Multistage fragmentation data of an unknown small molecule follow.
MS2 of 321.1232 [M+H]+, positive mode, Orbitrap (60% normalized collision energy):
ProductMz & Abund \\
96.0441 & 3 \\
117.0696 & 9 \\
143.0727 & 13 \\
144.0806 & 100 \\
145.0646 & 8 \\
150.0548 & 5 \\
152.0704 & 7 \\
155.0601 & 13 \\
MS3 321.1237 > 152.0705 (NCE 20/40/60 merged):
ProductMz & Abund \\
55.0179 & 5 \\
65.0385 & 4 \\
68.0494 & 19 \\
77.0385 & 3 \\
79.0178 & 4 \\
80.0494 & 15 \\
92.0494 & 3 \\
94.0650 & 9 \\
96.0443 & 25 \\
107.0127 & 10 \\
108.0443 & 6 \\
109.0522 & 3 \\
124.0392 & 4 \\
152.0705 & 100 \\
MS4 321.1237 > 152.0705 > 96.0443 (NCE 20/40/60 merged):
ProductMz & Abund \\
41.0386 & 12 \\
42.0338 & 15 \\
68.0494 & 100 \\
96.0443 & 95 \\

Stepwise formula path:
C19H17N2O3+ -(C11H7NO)-> C8H10NO2+ -(C3H4O)-> C5H6NO+
Formula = C19H16N2O3
Name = N-(2,3-dihydro-1,4-benzodioxin-6-yl)-N'-(1-naphthyl)urea
Smiles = O=C(Nc1ccc2c(c1)OCCO2)Nc1cccc2ccccc12
